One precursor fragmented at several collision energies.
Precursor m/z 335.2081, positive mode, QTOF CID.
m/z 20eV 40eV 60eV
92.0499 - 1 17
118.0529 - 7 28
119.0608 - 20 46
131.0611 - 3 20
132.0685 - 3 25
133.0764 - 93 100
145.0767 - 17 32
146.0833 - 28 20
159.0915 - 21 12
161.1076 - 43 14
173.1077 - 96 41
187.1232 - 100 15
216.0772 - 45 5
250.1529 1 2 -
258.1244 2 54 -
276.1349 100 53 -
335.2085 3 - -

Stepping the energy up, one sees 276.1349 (C14H18N3O3+) lose its lead to 133.0764 (C8H9N2+).
ADDUCT: [M+H]+
FRAGMENTS: 276.1349 C14H18N3O3+; 258.1244 C14H16N3O2+; 216.0772 C11H10N3O2+; 187.1232 C12H15N2+; 173.1077 C11H13N2+; 161.1076 C10H13N2+; 159.0915 C10H11N2+; 145.0767 C9H9N2+
FORMULA: C17H26N4O3
SMILES: CCCNC(=O)NC(=O)CNc1ccccc1N1CCC(O)CC1
